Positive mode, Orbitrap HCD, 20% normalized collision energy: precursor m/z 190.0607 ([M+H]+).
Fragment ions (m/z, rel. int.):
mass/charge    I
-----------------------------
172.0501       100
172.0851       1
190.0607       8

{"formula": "C9H7N3O2", "fragments": "172.0501 C9H6N3O+", "name": "2-(1H-pyrazol-1-yl)pyridine-3-carboxylic acid", "smiles": "c1ccnn1-c1ncccc1C(=O)O"}
